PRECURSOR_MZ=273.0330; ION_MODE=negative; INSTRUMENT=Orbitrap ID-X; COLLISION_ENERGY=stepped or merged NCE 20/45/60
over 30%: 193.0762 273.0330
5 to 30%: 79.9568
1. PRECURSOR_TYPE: [M-H]-
2. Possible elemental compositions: C12H12ClFO4 (-2.0 ppm), C11H12F2N2S2 (-2.6 ppm), C13H13ClF2S (+3.0 ppm), C13H10N2O3S (-3.4 ppm); 21 CHNOPSFCl formulas within 5 ppm
3. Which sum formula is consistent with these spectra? C13H10N2O3S
4. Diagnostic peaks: 79.9568 = SO3 radical anion
5. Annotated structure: O=S(=O)(O)c1ccc2nc(-c3ccccc3)[nH]c2c1
6. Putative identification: Ensulizole
